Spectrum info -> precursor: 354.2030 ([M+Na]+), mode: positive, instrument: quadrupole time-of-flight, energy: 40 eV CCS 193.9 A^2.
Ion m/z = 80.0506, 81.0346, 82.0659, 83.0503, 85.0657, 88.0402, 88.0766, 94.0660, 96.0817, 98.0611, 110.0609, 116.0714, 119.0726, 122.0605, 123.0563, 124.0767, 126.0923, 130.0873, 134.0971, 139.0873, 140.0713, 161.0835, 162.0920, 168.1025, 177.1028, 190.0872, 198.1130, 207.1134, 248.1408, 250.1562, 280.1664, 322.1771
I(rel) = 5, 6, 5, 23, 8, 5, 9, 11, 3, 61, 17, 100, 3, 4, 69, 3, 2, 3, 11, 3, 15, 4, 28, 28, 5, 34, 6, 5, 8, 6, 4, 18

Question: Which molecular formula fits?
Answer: C20H29NO3
Question: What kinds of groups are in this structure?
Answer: amide; benzene ring
Question: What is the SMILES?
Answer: CCCC1c2ccccc2CCN1C(=O)CCOC1CCOCC1
